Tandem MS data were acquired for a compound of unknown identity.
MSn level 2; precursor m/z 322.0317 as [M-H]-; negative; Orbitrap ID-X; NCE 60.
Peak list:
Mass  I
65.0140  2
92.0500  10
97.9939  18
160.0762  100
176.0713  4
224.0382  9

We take [M-H]-, so the intact neutral weighs 322.0317 + 1.0073 = 323.0390 Da.
Mass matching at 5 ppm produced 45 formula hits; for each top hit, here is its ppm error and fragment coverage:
C8H14ClN7OS2 0.0 ppm, 100%
C10H11F2N3O5S +0.7 ppm, 100%
C13H13N3O3S2 -2.7 ppm, 100%
Coverage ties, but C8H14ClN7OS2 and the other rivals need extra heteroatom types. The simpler C13H13N3O3S2 is right (-2.7 ppm; RDBE 9).
Sub-formulas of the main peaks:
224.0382 C10H10NO3S-, loss of C3H2N2S
160.0762 C10H10NO-, loss of C3H2N2O2S2
97.9939 C3H2N2S-, loss of C10H10NO3S
92.0500 C6H6N-, loss of C7H6N2O3S2
Annotation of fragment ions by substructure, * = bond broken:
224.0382 *S(=O)(=O)c1ccc(NC(=O)C2CC2)cc1
160.0762 *c1ccc(NC(=O)C2CC2)cc1
97.9939 *Nc1nccs1
92.0500 *Nc1ccc(*)cc1
Output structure s1ccnc1NS(=O)(=O)c1ccc(NC(=O)C2CC2)cc1, formula C13H13N3O3S2.
